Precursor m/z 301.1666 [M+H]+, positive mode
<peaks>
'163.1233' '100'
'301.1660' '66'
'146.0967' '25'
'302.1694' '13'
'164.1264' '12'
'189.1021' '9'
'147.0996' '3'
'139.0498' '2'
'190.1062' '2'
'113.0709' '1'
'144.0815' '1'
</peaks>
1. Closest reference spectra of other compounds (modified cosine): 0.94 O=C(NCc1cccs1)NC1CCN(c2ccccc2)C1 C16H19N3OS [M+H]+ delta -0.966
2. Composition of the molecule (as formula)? C16H20N4O2
3. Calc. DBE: 9
4. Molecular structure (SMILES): Cc1noc(C)c1NC(=O)NC1CCN(c2ccccc2)C1
5. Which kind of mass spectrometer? Bruker timsTOF Pro 2
6. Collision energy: 20 eV
7. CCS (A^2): 173.5
